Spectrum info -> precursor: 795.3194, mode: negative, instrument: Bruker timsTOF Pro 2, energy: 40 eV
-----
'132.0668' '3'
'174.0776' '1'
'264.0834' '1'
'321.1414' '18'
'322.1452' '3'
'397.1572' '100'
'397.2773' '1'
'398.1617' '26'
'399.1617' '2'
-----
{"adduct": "[2M-H]-", "neutral_mass": "398.1642", "formula": "C22H23FN2O4", "smiles": "c1(-c2[nH]c3ccccc3c2CCC(=O)NC(C)(COC)C(=O)O)ccc(F)cc1", "name": "2-{3-[2-(4-fluorophenyl)-1H-indol-3-yl]propanamido}-3-methoxy-2-methylpropanoic acid"}
